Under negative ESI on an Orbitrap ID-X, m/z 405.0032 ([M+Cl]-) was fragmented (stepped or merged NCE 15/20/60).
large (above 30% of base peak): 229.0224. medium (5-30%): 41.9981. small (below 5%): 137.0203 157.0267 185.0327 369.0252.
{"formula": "C16H10ClF3N2O3", "rdbe": "11", "class": "Benzene and substituted derivatives / Trifluoromethylbenzenes", "smiles": "O=c1oc(-c2ccc(C(F)(F)F)cc2)nn1Cc1cc(Cl)ccc1O"}
